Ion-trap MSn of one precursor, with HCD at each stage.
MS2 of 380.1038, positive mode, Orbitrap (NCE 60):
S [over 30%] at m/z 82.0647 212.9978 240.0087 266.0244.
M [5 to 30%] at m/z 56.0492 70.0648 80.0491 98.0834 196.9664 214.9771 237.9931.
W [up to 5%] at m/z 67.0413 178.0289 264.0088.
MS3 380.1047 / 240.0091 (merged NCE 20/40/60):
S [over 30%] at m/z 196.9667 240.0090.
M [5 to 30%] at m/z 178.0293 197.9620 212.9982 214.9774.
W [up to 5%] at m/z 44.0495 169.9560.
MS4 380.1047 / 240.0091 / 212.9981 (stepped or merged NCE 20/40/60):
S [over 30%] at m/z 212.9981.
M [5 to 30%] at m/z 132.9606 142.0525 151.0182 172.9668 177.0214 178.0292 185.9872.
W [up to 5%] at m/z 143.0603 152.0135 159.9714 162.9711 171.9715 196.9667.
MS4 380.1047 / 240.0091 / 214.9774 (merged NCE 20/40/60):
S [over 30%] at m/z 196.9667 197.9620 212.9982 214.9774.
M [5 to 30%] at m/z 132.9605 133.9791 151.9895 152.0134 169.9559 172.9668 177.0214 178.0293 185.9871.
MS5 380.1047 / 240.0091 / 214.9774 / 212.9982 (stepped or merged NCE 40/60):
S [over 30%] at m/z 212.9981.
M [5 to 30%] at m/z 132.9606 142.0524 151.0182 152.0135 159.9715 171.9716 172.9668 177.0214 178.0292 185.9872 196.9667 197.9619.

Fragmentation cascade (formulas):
C17H20Cl2N5O+, minus C7H12N2O gives C10H8Cl2N3+, minus CHN gives C9H7Cl2N2+
{"adduct": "[M+H]+", "formula": "C17H19Cl2N5O", "smiles": "O=C(CN1CCN(c2cnc3cc(Cl)c(Cl)cc3n2)CC1)NC1CC1"}
